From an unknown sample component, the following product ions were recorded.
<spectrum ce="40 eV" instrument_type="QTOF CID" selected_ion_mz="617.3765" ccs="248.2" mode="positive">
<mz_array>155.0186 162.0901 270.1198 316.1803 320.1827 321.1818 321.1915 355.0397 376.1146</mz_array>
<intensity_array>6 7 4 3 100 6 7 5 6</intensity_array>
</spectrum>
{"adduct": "[2M+Na]+", "formula": "C16H27NO4", "smiles": "O=C(O)CCC1CCCN(C(=O)C(O)C2CCCCC2)C1"}
